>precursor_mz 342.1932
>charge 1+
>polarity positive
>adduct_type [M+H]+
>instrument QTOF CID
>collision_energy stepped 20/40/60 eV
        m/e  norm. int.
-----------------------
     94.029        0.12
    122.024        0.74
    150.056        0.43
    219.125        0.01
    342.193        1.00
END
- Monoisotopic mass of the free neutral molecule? 341.1852
- Which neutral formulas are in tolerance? C18H23N5O2 (+2.2 ppm), C16H28N3O3P (-2.7 ppm), C16H33Cl2NO2 (-8.5 ppm); 32 CHNOPSFCl formulas within 10 ppm
- Which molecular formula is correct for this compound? C18H23N5O2
- Structure, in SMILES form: CCOc1ccc(C(=O)N2CCCN(c3ccc(C)nn3)CC2)cn1
